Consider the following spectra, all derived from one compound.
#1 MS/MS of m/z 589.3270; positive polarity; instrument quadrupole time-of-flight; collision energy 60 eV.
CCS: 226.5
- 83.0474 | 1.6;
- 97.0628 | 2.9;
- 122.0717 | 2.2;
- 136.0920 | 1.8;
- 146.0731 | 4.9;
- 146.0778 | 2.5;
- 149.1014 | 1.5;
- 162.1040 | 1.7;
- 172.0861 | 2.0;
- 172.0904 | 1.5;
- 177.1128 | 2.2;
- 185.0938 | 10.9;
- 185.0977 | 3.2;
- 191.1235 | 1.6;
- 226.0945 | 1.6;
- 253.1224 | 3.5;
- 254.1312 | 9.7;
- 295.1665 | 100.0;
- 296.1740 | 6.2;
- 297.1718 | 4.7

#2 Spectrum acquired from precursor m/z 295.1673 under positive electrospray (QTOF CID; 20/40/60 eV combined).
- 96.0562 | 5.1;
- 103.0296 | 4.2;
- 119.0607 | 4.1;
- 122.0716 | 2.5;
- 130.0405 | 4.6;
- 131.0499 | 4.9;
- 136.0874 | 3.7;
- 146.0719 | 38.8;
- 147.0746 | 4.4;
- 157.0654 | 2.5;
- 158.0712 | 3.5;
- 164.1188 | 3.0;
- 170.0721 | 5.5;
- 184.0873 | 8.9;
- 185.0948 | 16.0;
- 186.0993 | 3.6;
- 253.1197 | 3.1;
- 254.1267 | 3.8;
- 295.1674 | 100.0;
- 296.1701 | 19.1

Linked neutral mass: 294.1599 from 589.3270 as [2M+H]+, 294.1600 from 295.1673 as [M+H]+
1. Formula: C16H18N6
2. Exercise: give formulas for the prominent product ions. from the [2M+H]+ precursor, 295.1665 C16H19N6+; 253.1224 C13H13N6+; 185.0938 C11H11N3+; 146.0731 C8H8N3+
3. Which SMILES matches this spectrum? N#Cc1ccc(N2CCCC(c3nncn3C3CC3)C2)cn1
4. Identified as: 5-[3-(4-cyclopropyl-4H-1,2,4-triazol-3-yl)piperidin-1-yl]pyridine-2-carbonitrile
